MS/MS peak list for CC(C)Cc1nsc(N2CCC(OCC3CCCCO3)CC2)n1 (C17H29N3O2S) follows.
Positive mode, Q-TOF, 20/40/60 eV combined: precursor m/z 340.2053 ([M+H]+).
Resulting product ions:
mz,intensity
82.066,3
84.081,2
87.002,5
87.027,2
108.069,4
109.076,6
114.038,15
116.053,10
141.049,11
170.075,39
196.091,3
224.122,60
340.206,100
